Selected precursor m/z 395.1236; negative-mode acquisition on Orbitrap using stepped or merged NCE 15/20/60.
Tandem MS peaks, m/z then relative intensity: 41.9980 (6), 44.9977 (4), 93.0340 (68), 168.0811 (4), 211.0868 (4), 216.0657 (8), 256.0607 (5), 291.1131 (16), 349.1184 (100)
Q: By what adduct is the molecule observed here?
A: [M+HCOO]-
Q: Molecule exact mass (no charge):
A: 350.1267
Q: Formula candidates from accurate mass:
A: C15H27ClN2OS2 (+0.2 ppm), C10H16F2N8O4 (-2.5 ppm), C20H18N2O4 (-3.6 ppm); 44 CHNOPSFCl formulas within 5 ppm
Q: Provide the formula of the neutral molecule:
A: C20H18N2O4
Q: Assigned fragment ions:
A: 349.1184 C20H17N2O4-, 256.0607 C14H10NO4-, 211.0868 C13H11N2O-, 93.0340 C6H5O-, 41.9980 CNO-
Q: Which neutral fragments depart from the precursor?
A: CH2O2 (formic acid from the adduct) to 349.1184
Q: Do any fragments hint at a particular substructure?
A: 41.9980 = cyanate
Q: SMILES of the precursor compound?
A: c1cccc(OCC(=O)Nc2cccc(C(=O)NCc3ccco3)c2)c1
